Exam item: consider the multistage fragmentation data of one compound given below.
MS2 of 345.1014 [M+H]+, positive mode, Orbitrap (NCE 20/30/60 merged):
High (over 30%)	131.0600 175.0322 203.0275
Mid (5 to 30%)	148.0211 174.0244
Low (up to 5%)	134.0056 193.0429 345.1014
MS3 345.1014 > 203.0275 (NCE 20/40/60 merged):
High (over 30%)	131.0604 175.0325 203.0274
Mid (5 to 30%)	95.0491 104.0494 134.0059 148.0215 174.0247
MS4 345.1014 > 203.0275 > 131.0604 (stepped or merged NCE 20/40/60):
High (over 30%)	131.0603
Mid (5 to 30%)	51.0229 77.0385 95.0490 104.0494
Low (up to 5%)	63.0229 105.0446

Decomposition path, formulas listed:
C16H17N4O3S+ -(C6H10N2O2)-> C10H7N2OS+ -(C2OS)-> C8H7N2+
formula	C16H16N4O3S
smiles	CCN(C(=O)c1cccc(Nc2nccs2)c1)C1CC(=O)NC1=O
